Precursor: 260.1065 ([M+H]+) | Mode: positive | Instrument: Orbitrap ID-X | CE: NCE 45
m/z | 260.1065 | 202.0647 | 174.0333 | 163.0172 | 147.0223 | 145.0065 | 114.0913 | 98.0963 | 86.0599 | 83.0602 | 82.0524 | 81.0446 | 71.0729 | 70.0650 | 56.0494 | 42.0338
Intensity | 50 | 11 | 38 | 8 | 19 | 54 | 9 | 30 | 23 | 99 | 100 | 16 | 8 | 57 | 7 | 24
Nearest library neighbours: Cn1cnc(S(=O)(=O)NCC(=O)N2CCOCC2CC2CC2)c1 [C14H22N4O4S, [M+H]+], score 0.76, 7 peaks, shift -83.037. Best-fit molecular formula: C10H17N3O3S. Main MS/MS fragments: 83.0602 C4H7N2+; 82.0524 C4H6N2+; 70.0650 C4H8N+. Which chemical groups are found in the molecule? sulfonamide, imidazole. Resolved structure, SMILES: c1c(S(=O)(=O)N2CCCOC(C)C2)ncn1C.
